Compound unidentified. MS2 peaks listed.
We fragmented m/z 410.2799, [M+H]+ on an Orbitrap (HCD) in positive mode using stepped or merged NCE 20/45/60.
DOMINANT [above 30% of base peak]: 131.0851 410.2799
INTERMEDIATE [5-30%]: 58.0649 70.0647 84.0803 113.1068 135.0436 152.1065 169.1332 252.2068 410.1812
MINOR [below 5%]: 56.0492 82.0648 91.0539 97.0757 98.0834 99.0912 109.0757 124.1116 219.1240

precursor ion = C25H36N3O2+
fragments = 131.0851 C10H11+; 84.0803 C5H10N+; 70.0647 C4H8N+
formula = C25H35N3O2
smiles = CN1CCN(CC#CCOC2CCN(C(=O)C3CCCc4ccccc43)CC2)CC1
